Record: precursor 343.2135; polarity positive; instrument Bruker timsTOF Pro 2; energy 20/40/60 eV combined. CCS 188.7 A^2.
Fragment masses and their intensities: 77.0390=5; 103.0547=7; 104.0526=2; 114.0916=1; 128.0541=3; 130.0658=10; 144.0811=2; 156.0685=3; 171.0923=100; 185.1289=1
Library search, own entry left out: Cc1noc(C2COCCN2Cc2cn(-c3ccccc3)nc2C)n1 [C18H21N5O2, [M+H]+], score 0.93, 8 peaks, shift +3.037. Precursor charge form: [M+H]+. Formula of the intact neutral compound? C19H26N4O2. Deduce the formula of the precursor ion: C19H27N4O2+. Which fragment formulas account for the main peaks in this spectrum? 171.0923 C11H11N2+; 77.0390 C6H5+. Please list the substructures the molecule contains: amide, methoxy, tertiary amine, benzene ring, pyrrolidine, pyrazole. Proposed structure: CNC(=O)C1(COC)CCCN1Cc1cn(-c2ccccc2)nc1C. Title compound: 2-(methoxymethyl)-N-methyl-1-[(3-methyl-1-phenyl-1H-pyrazol-4-yl)methyl]pyrrolidine-2-carboxamide.
